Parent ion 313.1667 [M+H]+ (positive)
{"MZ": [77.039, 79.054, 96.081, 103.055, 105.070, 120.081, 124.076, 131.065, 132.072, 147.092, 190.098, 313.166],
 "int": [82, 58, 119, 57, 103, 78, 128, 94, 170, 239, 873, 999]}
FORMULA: C17H20N4O2
FRAGMENTS: 190.098 C10H12N3O+; 124.076 C7H10NO+; 96.081 C6H10N+
DIAGNOSTIC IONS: 77.039 = phenyl
GROUPS: lactam; benzene ring
SMILES: Cc1ccc(C)c(-n2cnc(=O)n2C2CCN(C3CC3)C2=O)c1
NAME: 2-(1-cyclopropyl-2-oxopyrrolidin-3-yl)-1-(2,5-dimethylphenyl)-2,3-dihydro-1H-1,2,4-triazol-3-one
INSTRUMENT: Bruker timsTOF Pro 2
COLLISION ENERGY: 20/40/60 eV combined
CCS: 179.3
